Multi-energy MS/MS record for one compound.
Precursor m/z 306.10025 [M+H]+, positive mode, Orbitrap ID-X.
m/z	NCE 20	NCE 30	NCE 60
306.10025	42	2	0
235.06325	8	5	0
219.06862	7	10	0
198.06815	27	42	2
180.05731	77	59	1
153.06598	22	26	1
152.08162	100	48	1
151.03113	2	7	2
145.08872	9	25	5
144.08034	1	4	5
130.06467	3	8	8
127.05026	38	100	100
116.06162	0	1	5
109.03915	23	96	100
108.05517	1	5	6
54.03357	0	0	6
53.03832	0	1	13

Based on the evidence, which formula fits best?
C15H16ClN3O2
Give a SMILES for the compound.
Cc1cc(C(=O)N2CCOC(c3ccc(Cl)cc3)C2)n[nH]1
